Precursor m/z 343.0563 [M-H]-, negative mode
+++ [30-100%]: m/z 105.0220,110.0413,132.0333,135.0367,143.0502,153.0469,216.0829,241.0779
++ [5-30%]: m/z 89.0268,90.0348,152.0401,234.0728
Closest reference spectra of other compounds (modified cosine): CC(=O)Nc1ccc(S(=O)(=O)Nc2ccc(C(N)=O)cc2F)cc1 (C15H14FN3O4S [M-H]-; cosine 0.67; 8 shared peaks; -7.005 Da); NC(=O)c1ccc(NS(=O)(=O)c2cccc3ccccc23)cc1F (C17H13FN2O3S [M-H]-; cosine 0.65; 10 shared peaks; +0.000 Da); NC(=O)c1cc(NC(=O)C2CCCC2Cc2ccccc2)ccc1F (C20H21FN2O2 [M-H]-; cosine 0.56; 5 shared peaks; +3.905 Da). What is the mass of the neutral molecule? 344.0631. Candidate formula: C17H13FN2O3S. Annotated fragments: 153.0469 C7H6FN2O-; 135.0367 C7H4FN2-; 132.0333 C7H4N2O-; 110.0413 C6H5FN-; 90.0348 C6H4N-; 89.0268 C6H3N-. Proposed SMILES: c1(F)cc(C(N)=O)ccc1NS(=O)(=O)c1cccc2ccccc12. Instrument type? Bruker timsTOF Pro 2. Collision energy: 60 eV. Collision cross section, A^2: 176.6.
